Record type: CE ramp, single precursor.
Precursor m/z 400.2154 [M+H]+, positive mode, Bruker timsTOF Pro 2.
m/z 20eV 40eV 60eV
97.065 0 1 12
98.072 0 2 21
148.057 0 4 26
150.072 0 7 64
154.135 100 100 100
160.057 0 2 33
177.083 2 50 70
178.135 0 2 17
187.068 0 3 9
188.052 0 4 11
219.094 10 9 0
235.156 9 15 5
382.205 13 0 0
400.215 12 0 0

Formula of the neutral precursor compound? C21H26FN5O2
Structure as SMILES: CC(=O)NC(Cc1c[nH]c2cc(F)ccc12)C(=O)Nc1cc(CC(C)(C)C)[nH]n1
